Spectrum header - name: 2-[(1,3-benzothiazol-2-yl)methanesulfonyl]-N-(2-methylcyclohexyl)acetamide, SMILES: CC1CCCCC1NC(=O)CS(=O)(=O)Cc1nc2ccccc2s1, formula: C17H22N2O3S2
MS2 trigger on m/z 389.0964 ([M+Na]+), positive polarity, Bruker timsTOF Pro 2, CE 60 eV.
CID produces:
abundant, 30-100%: [148.0219 [C8H6NS+]]
less abundant, 5-30%: [104.0506 [C7H6N+], 199.1084, 178.0840, 200.1177, 170.0682, 184.0827, 186.0996, 80.0494 [C5H6N+], 150.0162]
low abundance, 0-5%: [212.1076 [C9H19NNaOS+], 213.1111, 182.9454, 95.0357 [C5H5NO+], 150.0581 [C5H12NO2S+], 133.0623 [C7H10NaO+]]
